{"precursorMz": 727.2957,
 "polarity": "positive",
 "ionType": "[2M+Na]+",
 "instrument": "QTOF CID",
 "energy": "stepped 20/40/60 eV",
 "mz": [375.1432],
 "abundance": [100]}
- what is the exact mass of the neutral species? 352.1535
- Empirical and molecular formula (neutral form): C19H20N4O3
- Determine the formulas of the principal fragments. 375.1432 C19H20N4NaO3+
